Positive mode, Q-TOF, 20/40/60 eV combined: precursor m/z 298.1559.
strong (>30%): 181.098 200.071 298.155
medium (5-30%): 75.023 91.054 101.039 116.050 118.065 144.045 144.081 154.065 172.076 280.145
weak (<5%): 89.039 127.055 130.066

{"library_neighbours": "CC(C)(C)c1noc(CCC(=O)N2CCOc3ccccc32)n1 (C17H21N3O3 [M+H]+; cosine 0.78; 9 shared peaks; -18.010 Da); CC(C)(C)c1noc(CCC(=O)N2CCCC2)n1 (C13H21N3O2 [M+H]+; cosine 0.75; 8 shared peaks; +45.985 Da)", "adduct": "[M+H]+", "candidate_formulas": "C17H19N3O2 (+3.0 ppm), C14H23ClF3N (+5.1 ppm), C9H23N5O4S (+5.2 ppm), C12H17F2N7 (-9.2 ppm); 22 CHNOPSFCl formulas within 10 ppm", "formula": "C17H19N3O2", "neutral_losses": "H2O (water) to 280.145", "groups": "amide; benzene ring; alkyne", "smiles": "C#Cc1cccc(NC(=O)CCc2nc(C(C)(C)C)no2)c1"}
